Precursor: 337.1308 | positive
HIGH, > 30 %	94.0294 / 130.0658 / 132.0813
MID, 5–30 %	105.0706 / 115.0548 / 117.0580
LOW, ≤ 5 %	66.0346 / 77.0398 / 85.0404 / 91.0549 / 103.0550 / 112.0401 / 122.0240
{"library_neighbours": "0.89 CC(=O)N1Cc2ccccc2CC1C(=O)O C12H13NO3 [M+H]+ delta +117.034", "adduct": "[M+H]+", "formula": "C18H16N4O3", "smiles": "Cc1nnc(C2Cc3ccccc3CN2C(=O)c2ncccc2O)o1", "instrument": "Bruker timsTOF Pro 2", "collision_energy": "60 eV", "ccs": "174.9"}
